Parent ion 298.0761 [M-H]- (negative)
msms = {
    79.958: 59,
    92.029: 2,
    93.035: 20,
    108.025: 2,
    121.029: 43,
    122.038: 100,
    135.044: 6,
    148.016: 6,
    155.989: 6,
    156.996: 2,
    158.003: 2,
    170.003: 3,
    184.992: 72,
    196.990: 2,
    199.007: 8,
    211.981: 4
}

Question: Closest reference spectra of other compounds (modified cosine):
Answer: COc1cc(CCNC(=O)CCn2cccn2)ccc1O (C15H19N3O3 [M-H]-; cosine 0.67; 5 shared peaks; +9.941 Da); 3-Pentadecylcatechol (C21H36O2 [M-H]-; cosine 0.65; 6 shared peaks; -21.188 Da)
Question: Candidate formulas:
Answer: C13H17NO5S (+2.1 ppm), C7H15F5N3O2P (+3.9 ppm), C10H16ClF2N3O3 (-4.8 ppm), C19H10FN3 (-8.4 ppm); 37 CHNOPSFCl formulas within 10 ppm
Question: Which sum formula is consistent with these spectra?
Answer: C13H17NO5S
Question: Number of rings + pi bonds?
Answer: 6
Question: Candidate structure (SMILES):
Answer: C=CC(C)NS(=O)(=O)c1ccc(OC)c(CC(=O)O)c1
Question: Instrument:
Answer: Bruker timsTOF Pro 2
Question: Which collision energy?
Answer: 60 eV
Question: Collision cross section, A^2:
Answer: 170.2
